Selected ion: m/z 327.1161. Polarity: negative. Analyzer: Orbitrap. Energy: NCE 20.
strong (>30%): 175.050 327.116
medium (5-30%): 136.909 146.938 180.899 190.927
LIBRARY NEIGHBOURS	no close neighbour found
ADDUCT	[M-H]-
CANDIDATE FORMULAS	C17H22ClFO3 (-2.4 ppm), C18H20N2O2S (-3.6 ppm), C14H16N8S (+4.6 ppm); 29 CHNOPSFCl formulas within 5 ppm
FORMULA	C18H20N2O2S
